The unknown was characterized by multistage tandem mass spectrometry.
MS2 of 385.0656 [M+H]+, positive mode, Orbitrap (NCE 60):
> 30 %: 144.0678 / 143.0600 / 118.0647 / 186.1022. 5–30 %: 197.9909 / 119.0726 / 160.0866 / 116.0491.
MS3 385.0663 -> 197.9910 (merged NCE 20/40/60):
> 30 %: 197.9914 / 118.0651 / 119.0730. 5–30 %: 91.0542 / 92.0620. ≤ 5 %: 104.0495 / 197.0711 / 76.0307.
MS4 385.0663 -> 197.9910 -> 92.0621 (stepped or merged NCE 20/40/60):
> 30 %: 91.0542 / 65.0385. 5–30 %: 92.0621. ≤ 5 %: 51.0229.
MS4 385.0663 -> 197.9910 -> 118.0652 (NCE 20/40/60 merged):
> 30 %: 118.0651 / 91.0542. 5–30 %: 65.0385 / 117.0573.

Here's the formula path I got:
C18H18BrN4O+ -(C10H9N3O)-> C8H9BrN+ -(BrH)-> C8H8N+
Formula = C18H17BrN4O
Smiles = CC(Nc1ccc(Br)cc1)C(=O)NN=Cc1c[nH]c2ccccc12
